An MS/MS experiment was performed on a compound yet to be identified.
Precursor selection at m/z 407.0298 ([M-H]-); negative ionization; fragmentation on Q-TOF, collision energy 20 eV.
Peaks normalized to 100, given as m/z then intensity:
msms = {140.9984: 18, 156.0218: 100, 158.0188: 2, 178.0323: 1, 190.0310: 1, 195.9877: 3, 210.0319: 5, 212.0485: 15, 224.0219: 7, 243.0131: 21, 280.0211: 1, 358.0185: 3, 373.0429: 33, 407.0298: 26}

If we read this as [M-H]-, the neutral should be 407.0298 + 1.0073 = 408.0371 Da.
Within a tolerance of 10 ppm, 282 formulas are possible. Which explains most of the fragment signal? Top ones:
C18H17ClN2O3S2 +0.4 ppm, 100%
C13H14F2N4O5S2 -0.7 ppm, 100%
C17H17N2O4PS2 +0.8 ppm, 100%
C8H13Cl2F3N10S -0.9 ppm, 100%
C15H12N4O8S -1.2 ppm, 100%
While C18H17ClN2O3S2 and C15H12N4O8S explain an equal share of the peaks, the assignment goes to C18H17ClN2O3S2 (+0.4 ppm, RDBE 11).
Fragment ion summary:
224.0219 C10H10NOS2-, loss of C8H6ClNO2
212.0485 C10H11ClNO2-, loss of C8H5NOS2
210.0319 C10H9ClNO2-, loss of C8H7NOS2
156.0218 C7H7ClNO-, loss of C11H9NO2S2
Fragment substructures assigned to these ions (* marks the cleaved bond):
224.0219 *C(C)SCc1csc(-c2ccco2)n1
212.0485 *C(C)C(=O)Nc1ccc(OC)c(Cl)c1
210.0319 *C(C)C(=O)Nc1ccc(OC)c(Cl)c1
156.0218 *Nc1ccc(OC)c(Cl)c1
Conclusion: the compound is COc1ccc(NC(=O)C(C)SCc2csc(-c3ccco3)n2)cc1Cl, formula C18H17ClN2O3S2.
